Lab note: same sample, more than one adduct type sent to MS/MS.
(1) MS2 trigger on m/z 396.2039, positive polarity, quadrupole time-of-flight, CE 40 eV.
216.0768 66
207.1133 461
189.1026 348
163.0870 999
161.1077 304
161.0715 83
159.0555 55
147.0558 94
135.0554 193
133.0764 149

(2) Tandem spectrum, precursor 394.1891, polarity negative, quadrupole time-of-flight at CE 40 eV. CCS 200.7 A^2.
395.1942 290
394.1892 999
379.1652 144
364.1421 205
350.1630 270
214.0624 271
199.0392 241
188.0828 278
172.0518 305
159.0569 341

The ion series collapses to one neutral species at 395.1966 from 396.2039 as [M+H]+; 395.1964 from 394.1891 as [M-H]-.
Formula:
C21H25N5O3
Which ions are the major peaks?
from the [M+H]+ precursor, 207.1133 C11H15N2O2+, 189.1026 C11H13N2O+, 163.0870 C9H11N2O+, 161.1077 C10H13N2+, 135.0554 C7H7N2O+
Output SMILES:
N(C)(Cc1nc2ccccc2c(=O)[nH]1)C(=O)c1c2c(nn1CC)C(C)OC(C)C2
